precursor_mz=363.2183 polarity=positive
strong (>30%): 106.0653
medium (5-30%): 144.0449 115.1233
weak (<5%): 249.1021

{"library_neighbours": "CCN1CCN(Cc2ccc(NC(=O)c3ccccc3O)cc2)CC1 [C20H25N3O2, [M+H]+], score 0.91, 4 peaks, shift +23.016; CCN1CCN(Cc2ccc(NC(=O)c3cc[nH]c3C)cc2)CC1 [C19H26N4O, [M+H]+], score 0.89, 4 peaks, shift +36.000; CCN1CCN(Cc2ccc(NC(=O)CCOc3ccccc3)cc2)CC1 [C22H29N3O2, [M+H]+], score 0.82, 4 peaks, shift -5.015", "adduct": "[M+H]+", "formula": "C22H26N4O", "precursor_ion": "C22H27N4O+", "fragments": "249.1021 C16H13N2O+; 144.0449 C9H6NO+; 115.1233 C6H15N2+; 106.0653 C7H8N+", "smiles": "CCN1CCN(Cc2ccc(NC(=O)c3cc4ccccc4[nH]3)cc2)CC1", "instrument": "Bruker timsTOF Pro 2", "collision_energy": "40 eV", "ccs": "204.9"}
